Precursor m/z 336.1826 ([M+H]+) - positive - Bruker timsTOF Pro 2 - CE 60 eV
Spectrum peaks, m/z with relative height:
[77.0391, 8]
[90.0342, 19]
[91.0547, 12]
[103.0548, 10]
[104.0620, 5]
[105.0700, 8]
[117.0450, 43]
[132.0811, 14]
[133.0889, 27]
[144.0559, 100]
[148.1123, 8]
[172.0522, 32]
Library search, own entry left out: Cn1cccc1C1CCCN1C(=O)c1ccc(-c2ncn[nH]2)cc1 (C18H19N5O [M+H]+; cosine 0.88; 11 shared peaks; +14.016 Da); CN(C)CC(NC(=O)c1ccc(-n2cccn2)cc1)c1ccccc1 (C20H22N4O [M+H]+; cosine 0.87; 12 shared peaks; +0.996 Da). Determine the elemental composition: C19H21N5O. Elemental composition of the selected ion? C19H22N5O+. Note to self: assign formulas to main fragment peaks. 172.0522 C9H6N3O+; 144.0559 C8H6N3+; 133.0889 C9H11N+. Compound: N-[2-(dimethylamino)-1-phenylethyl]-4-(1H-1,2,4-triazol-5-yl)benzamide. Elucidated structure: CN(C)CC(NC(=O)c1ccc(-c2ncn[nH]2)cc1)c1ccccc1.
